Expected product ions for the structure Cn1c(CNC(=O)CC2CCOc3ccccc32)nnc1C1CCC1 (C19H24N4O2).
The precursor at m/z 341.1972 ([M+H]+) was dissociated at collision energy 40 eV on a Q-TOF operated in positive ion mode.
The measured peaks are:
(167.129, 1.00)
(150.103, 1.00)
(133.065, 0.33)
(122.072, 0.32)
(139.098, 0.26)
(138.103, 0.17)
(110.072, 0.11)
(105.070, 0.09)
CCS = 178.1
